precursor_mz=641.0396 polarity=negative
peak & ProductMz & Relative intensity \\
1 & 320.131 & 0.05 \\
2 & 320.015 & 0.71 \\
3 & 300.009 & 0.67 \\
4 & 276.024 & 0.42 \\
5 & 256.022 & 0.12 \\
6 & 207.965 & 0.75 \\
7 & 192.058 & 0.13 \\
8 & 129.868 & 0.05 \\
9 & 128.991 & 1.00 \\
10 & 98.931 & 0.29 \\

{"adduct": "[2M-H]-", "formula": "C12H13ClFNO4S", "rdbe": "6", "smiles": "O=C(O)C1CCN(S(=O)(=O)c2c(F)cccc2Cl)CC1", "instrument": "Bruker timsTOF Pro 2", "collision_energy": "60 eV", "ccs": "221.5"}
